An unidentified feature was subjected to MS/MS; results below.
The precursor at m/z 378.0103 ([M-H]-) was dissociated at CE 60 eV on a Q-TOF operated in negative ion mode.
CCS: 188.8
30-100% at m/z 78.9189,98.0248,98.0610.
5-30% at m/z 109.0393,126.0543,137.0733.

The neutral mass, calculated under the [M-H]- assumption, is 378.0103 + 1.0073 = 379.0176 Da.
Allowing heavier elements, C15H14BrN3O4 fits at +2.1 ppm (RDBE 10).
Fragment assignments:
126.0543 C6H8NO2-, loss of C9H5BrN2O2
98.0610 C5H8NO-, loss of C10H5BrN2O3
98.0248 C4H4NO2-, loss of C11H9BrN2O2
78.9189 Br-, loss of C15H13N3O4; bromide
All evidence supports C15H14BrN3O4 with the connectivity O=C(O)C1(C(=O)NCc2nc(-c3cccc(Br)c3)no2)CCC1.
